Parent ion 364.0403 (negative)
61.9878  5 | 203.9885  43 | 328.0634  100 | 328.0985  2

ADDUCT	[M+Cl]-
FORMULA	C12H16ClN5O2S
FRAGMENTS	328.0634 C12H15ClN5O2S-
NEUTRAL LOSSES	ClH (hydrogen chloride) to 328.0634
RDBE	7
GROUPS	sulfonamide, benzene ring, aryl chloride
SMILES	Cc1cc(S(=O)(=O)NCc2nc(N(C)C)n[nH]2)ccc1Cl
INSTRUMENT	Orbitrap ID-X
COLLISION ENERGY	NCE 15%
